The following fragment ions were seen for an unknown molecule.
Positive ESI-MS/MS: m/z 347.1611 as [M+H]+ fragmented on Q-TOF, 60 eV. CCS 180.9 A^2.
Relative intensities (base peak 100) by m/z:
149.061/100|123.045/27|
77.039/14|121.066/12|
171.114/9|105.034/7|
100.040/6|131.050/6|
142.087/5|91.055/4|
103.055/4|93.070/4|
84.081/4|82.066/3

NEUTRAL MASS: 346.1529
PRECURSOR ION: C18H23N2O5+
FRAGMENTS: 149.061 C9H9O2+, 123.045 C7H7O2+, 77.039 C6H5+
DIAGNOSTIC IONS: 91.055 = benzyl/tropylium; 77.039 = phenyl
FORMULA: C18H22N2O5
GROUPS: amide; carbamate; benzene ring; pyrrolidine
SMILES: O=C(Cc1ccc2c(c1)OCCO2)N1CCC(CN2CCOC2=O)C1
